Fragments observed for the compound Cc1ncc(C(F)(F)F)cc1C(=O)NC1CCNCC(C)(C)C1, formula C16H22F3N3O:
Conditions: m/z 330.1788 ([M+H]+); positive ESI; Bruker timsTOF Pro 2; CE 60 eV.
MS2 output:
strong (>30%): 126.128 140.031 160.037
medium (5-30%): 81.070 84.082 97.102 98.098 109.102 110.097 113.020 133.026 188.033
weak (<5%): 91.042 96.081 120.025 178.048
